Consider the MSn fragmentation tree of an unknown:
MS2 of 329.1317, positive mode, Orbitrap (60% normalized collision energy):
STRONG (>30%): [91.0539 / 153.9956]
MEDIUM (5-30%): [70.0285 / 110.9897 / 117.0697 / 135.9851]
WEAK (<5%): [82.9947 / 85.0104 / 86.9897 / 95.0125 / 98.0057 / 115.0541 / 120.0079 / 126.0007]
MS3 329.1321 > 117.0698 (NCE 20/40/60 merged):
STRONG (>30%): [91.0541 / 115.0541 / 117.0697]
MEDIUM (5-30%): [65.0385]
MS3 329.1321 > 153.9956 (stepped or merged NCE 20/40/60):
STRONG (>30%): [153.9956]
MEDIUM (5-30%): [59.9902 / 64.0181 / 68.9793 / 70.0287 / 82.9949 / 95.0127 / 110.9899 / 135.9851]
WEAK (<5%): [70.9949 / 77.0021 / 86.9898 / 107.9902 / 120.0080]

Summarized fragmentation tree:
C18H21N2O2S+ -(C9H12N2O2S)-> C9H9+
C18H21N2O2S+ -(C12H17N)-> C6H4NO2S+
PRECURSOR_TYPE: [M+H]+
Composition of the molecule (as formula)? C18H20N2O2S
Any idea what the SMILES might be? c1ccc(CCC2CCCN2C(=O)c2cc(C(N)=O)cs2)cc1
